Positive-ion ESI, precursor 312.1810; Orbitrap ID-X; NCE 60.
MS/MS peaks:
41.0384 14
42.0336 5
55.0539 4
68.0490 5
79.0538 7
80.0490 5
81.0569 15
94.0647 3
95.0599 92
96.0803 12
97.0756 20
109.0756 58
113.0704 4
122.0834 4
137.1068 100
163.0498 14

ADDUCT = [M+H]+
FORMULA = C17H21N5O
SMILES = CCCn1nc(C)cc1CN(C)C(=O)c1cn2ccccc2n1
